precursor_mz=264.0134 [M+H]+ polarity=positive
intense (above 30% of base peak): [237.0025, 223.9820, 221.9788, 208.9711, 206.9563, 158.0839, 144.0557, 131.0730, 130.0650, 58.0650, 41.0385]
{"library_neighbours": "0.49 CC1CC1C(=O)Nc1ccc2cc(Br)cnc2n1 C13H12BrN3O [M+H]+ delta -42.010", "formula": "C11H10BrN3", "fragments": "223.9820 C8H7BrN3+; 58.0650 C3H8N+; 41.0385 C3H5+", "smiles": "C=CCNc1ncnc2ccc(Br)cc12", "name": "SMER28", "instrument": "Orbitrap ID-X", "collision_energy": "NCE 60"}
